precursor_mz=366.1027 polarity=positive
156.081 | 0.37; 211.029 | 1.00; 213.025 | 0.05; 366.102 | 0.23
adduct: [M+H]+
candidate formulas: C18H15N5O2S (+2.1 ppm), C25H16ClN (-4.7 ppm), C14H21ClFN3O3S (-6.0 ppm), C18H12FN5O3 (+8.2 ppm), C9H22F2N5O2PS2 (+9.2 ppm); 117 CHNOPSFCl formulas within 10 ppm
formula: C18H15N5O2S
fragments: 156.081 C11H10N+
rdbe: 14
smiles: Cc1nc(-c2nnc[nH]2)sc1C(=O)OC(C)c1cnc2ccccc2c1
instrument: Bruker timsTOF Pro 2
collision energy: 20 eV
ccs: 194.8
